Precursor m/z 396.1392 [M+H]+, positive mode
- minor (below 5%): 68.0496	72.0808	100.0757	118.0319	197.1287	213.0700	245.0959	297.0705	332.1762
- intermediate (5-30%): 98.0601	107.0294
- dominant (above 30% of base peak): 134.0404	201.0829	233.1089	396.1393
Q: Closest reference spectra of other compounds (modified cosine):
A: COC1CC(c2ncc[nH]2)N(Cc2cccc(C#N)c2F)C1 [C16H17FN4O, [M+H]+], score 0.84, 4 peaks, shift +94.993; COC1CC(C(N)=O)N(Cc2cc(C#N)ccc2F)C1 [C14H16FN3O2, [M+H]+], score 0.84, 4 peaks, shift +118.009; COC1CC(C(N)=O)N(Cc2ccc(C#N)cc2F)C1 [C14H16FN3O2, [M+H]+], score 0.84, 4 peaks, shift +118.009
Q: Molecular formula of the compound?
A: C18H22FN3O4S
Q: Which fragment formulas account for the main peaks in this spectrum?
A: 297.0705 C13H14FN2O3S+; 197.1287 C10H17N2O2+; 134.0404 C8H5FN+; 107.0294 C7H4F+; 100.0757 C5H10NO+; 98.0601 C5H8NO+
Q: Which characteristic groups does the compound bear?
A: amide; methoxy; nitrile; sulfonamide; benzene ring; pyrrolidine; aryl fluoride
Q: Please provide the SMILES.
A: COC1CC(C(=O)N2CCCC2)N(S(=O)(=O)Cc2cc(C#N)ccc2F)C1
Q: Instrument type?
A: Bruker timsTOF Pro 2
Q: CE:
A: stepped 20/40/60 eV
Q: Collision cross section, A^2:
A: 179.6
